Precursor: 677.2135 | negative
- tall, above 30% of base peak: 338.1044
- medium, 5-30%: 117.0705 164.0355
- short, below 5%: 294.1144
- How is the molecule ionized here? [2M-H]-
- Provide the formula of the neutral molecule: C19H17NO5
- Label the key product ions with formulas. 338.1044 C19H16NO5-, 164.0355 C8H6NO3-, 117.0705 C9H9-
- Detected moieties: carboxylic acid, amide, benzene ring, pyrrolidine
- Elucidated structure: O=C(O)C1CN(C(=O)c2cccc3c2OCO3)CC1c1ccccc1
- Assigned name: (3S,4R)-1-(1,3-dioxaindane-4-carbonyl)-4-phenylpyrrolidine-3-carboxylic acid
- Instrument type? Bruker timsTOF Pro 2
- Collision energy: 20/40/60 eV combined
- CCS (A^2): 249.4
